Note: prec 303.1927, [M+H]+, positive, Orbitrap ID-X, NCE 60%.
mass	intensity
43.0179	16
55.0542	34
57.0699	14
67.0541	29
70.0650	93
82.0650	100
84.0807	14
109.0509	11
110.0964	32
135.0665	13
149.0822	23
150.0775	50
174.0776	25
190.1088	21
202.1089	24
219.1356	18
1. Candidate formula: C15H22N6O
2. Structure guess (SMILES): Cc1nnc2c(NC3CCN(C4CCOCC4)C3)nccn12
